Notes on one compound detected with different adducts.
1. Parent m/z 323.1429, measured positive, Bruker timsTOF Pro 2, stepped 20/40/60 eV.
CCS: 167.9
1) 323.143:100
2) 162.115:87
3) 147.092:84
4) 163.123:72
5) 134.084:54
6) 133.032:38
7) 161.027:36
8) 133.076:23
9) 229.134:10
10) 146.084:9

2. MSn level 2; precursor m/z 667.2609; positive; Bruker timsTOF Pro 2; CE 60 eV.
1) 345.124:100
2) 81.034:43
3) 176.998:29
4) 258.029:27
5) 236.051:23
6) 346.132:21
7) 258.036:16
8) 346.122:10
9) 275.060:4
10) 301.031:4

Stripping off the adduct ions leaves 322.1356 from 323.1429 as [M+H]+; 322.1358 from 667.2609 as [2M+Na]+.
Q: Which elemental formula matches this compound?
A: C16H22N2O3S
Q: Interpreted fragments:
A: from the [M+H]+ precursor, 163.123 C10H15N2+, 162.115 C10H14N2+, 147.092 C9H11N2+, 134.084 C8H10N2+, 133.032 C5H9O2S+
Q: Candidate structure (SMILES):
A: CCN1CCN(C(=O)CC2CCS(=O)(=O)C2)c2ccccc21
